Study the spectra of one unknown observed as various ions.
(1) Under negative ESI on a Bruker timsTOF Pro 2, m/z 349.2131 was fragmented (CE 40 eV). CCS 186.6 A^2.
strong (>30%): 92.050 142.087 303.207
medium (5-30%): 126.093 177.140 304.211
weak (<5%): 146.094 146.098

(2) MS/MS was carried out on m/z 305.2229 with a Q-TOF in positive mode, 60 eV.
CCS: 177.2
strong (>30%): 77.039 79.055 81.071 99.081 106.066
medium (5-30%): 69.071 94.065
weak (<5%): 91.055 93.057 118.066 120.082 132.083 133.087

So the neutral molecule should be 304.2149 from 349.2131 as [M+HCOO]-; 304.2156 from 305.2229 as [M+H]+.
Identify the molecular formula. C18H28N2O2. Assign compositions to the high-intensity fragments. from the [M+HCOO]- precursor, 303.207 C18H27N2O2-, 177.140 C11H17N2-, 142.087 C7H12NO2-, 126.093 C7H12NO-, 92.050 C6H6N-. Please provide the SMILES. C1OCCC(C(=O)NCC(Nc2ccccc2)C(C)C)C1C.
